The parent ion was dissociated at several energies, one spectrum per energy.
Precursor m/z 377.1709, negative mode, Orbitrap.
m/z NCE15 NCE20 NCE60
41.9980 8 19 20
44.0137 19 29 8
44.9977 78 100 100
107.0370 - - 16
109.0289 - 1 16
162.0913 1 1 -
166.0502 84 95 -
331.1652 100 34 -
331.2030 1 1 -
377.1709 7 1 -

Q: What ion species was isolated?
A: [M+HCOO]-
Q: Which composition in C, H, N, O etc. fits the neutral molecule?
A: C18H24N2O4
Q: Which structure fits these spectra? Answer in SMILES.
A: CCCCOc1ccc(NC(=O)NCCC(O)c2ccoc2)cc1
